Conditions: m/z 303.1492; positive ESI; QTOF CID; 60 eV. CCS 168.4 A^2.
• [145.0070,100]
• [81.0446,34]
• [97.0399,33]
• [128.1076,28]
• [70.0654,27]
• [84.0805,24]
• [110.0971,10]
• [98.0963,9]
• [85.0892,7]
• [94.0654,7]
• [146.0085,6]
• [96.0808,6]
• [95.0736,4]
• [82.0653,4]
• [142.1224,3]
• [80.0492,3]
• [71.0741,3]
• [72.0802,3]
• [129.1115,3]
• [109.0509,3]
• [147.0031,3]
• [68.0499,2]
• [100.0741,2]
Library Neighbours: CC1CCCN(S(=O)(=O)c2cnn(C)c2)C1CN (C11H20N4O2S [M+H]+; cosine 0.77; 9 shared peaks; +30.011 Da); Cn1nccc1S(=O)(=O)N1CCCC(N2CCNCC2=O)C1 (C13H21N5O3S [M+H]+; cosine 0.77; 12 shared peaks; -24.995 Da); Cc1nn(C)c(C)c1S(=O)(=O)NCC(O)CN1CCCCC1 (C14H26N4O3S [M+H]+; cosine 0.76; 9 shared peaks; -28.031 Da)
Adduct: [M+H]+
Candidate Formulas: C12H22N4O3S (+2.2 ppm), C10H24FN2O5P (+4.1 ppm), C10H19FN8S (-6.0 ppm), C11H25Cl2FN4 (-7.0 ppm); 31 CHNOPSFCl formulas within 10 ppm
Formula: C12H22N4O3S
Precursor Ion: C12H23N4O3S+
Fragments: 145.0070 C4H5N2O2S+, 128.1076 C7H14NO+, 110.0971 C7H12N+, 98.0963 C6H12N+, 85.0892 C5H11N+, 84.0805 C5H10N+, 81.0446 C4H5N2+, 70.0654 C4H8N+
Rdbe: 4
Groups: tertiary amine; sulfonamide; morpholine; pyrazole
Name: N-[2-(2,6-dimethylmorpholin-4-yl)ethyl]-1-methyl-1H-pyrazole-4-sulfonamide
Smiles: CC1CN(CCNS(=O)(=O)c2cnn(C)c2)CC(C)O1
